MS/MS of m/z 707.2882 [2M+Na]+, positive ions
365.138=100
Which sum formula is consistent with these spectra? C18H19FN4O2. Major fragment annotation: 365.138 C18H19FN4NaO2+. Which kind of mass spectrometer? Bruker timsTOF Pro 2. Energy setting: 60 eV. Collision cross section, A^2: 248.1.
